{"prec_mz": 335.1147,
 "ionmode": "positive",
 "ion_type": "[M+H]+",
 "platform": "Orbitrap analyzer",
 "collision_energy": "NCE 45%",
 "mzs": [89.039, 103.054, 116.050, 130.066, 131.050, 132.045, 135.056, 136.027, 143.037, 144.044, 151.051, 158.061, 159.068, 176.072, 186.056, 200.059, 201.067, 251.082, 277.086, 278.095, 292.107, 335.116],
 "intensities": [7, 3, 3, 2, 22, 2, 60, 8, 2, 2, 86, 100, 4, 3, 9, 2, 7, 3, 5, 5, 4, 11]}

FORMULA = C18H14N4O3
SMILES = COc1ccc(-c2noc(-c3cc4ccccc4c(=O)n3C)n2)cn1
